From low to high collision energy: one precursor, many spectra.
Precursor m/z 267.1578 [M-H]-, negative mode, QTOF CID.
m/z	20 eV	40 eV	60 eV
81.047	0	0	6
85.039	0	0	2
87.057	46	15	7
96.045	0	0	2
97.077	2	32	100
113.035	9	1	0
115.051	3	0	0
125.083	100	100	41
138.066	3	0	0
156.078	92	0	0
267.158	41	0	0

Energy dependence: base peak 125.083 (C5H9N4-) at low CE -> 97.077 (C5H9N2-) at high CE.
FRAGMENTS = 125.083 C5H9N4-; 97.077 C5H9N2-; 87.057 C3H7N2O-
FORMULA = C11H20N6O2
SMILES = CC(NC(=O)C(C)n1nnnc1C(C)(C)C)C(N)=O
